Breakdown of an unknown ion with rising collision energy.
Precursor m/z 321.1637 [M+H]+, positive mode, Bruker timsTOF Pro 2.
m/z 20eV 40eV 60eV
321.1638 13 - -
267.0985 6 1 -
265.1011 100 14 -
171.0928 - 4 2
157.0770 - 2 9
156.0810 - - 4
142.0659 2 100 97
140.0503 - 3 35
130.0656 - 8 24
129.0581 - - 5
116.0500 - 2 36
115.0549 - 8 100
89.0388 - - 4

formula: C17H24N2O2S
smiles: CC(C)(C)N(CCS(C)(=O)=O)Cc1ccc2ccccc2n1
